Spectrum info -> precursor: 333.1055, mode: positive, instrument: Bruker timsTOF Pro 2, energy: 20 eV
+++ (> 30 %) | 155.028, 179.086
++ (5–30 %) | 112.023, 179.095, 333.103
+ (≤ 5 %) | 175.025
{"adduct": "[M+H]+", "formula": "C12H20N4O3S2", "precursor_ion": "C12H21N4O3S2+", "fragments": "179.086 C6H15N2O2S+, 155.028 C6H7N2OS+, 112.023 C5H6NS+", "rdbe": "5", "smiles": "c1(CNC(=O)N2CCN(S(=O)(=O)CC)CC2)nc(C)cs1"}
